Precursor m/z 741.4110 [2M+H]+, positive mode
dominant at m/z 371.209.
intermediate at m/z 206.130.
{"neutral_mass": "370.2005", "formula": "C20H26N4O3", "fragments": "371.209 C20H27N4O3+, 206.130 C11H16N3O+", "groups": "phenol; urea; benzene ring; pyrazole", "smiles": "Cn1cc(NC(=O)N2CCOc3cc(O)ccc3C2)c(C2CCCCC2)n1", "instrument": "Bruker timsTOF Pro 2", "collision_energy": "40 eV", "ccs": "268.9"}
